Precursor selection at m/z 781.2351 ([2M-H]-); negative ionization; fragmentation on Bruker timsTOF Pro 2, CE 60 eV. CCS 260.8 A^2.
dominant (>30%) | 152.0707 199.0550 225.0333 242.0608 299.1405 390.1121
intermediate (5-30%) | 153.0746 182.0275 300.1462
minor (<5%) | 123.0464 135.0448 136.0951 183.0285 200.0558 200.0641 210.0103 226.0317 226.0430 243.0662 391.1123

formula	C18H21N3O5S
fragments	299.1405 C17H19N2O3-, 242.0608 C9H12N3O3S-, 225.0333 C9H9N2O3S-, 182.0275 C8H8NO2S-, 152.0707 C8H10NO2-, 135.0448 C8H7O2-
smiles	CC(NC(=O)NCCc1ccc2c(c1)OCO2)c1cccc(S(N)(=O)=O)c1
